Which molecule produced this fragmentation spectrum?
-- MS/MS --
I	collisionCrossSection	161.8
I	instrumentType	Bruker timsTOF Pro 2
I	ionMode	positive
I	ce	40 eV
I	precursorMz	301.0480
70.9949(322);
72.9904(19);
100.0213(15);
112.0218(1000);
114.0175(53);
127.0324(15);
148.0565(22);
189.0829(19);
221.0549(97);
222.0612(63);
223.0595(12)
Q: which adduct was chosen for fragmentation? [M+H]+. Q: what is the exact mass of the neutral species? 300.0402. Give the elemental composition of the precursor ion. C12H14FN2O2S2+. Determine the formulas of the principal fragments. 221.0549 C11H10FN2S+, 112.0218 C5H6NS+. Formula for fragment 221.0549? C11H10FN2S+. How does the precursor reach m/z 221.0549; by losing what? CH4O2S. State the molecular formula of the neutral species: C12H13FN2O2S2. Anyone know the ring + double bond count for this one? 7. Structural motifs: aniline nitrogen; sulfonamide; benzene ring; thiazole; aryl fluoride. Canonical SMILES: Cc1nc(CN(c2ccc(F)cc2)S(C)(=O)=O)cs1.
